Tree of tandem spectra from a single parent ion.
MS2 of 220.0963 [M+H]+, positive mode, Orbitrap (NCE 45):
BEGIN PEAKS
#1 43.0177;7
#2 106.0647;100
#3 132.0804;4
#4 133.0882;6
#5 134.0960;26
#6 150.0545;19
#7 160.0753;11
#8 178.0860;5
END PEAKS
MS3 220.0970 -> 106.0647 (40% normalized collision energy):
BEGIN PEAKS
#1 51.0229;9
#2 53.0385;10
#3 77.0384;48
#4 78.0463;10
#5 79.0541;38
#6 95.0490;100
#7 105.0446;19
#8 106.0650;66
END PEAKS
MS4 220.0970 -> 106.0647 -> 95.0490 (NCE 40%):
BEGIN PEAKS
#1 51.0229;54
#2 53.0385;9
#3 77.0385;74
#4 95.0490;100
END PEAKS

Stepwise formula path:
C12H14NO3+ -(C5H6O3)-> C7H8N+
{"formula": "C12H13NO3", "smiles": "CC(=O)N1CCCc2cc(C(=O)O)ccc21"}
